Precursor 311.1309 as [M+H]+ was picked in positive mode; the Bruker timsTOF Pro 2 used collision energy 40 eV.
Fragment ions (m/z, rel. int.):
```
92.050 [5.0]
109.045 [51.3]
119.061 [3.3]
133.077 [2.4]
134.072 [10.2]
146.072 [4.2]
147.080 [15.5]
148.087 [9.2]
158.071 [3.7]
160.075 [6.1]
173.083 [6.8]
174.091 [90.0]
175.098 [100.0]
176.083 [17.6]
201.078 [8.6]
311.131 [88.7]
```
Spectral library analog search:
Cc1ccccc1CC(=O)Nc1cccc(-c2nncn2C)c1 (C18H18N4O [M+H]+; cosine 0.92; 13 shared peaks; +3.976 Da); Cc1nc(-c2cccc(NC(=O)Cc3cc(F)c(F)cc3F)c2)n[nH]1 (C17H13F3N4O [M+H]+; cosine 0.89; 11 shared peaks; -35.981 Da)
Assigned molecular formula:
C17H15FN4O
Assign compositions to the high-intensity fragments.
201.078 C10H9N4O+; 175.098 C9H11N4+; 173.083 C9H9N4+; 158.071 C9H8N3+; 109.045 C7H6F+; 92.050 C6H6N+
Functional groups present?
amide, benzene ring, aryl fluoride
Proposed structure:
Cn1cnnc1-c1cccc(NC(=O)Cc2ccccc2F)c1
